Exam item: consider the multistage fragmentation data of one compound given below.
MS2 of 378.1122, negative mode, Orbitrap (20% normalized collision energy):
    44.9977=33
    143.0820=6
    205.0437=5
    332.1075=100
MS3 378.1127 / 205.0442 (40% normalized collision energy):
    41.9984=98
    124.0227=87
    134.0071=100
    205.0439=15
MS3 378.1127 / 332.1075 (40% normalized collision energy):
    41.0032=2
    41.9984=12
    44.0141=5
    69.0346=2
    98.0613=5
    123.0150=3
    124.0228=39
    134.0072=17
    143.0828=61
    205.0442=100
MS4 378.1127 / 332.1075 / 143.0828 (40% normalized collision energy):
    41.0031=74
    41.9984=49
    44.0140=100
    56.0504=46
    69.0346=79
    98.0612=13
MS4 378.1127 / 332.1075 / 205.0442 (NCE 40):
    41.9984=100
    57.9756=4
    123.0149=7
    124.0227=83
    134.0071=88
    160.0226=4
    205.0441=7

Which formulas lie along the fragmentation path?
C17H20N3O5S-, minus C7H11NO4 gives C10H9N2OS-
C17H20N3O5S-, minus CH2O2 gives C16H18N3O3S-, minus C10H7NOS gives C6H11N2O2-
C17H20N3O5S-, minus CH2O2 gives C16H18N3O3S-, minus C6H9NO2 gives C10H9N2OS-
Question: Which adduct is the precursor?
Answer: [M+HCOO]-
Question: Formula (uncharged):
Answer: C16H19N3O3S
Question: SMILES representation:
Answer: c1cccc2nc(CCC(=O)N3CCC(O)(C(N)=O)CC3)sc12
